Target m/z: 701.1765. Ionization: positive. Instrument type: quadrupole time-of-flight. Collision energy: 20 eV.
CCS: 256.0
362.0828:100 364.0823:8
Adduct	[2M+Na]+
Neutral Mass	339.0929
Formula	C19H17NO3S
